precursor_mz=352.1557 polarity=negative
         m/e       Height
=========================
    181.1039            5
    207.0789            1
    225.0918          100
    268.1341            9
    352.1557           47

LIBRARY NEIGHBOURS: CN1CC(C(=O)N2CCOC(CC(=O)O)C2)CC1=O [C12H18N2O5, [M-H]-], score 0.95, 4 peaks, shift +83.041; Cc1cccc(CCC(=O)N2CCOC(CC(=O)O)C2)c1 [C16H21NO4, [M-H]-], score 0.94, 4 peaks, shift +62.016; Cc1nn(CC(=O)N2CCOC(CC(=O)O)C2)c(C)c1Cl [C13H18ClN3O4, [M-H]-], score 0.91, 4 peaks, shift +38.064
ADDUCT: [M-H]-
FORMULA: C21H23NO4
NAME: 2-{4-[2-(2-phenylethyl)benzoyl]morpholin-2-yl}acetic acid
SMILES: O=C(O)CC1CN(C(=O)c2ccccc2CCc2ccccc2)CCO1
INSTRUMENT: Bruker timsTOF Pro 2
COLLISION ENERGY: 20 eV
CCS: 195.6
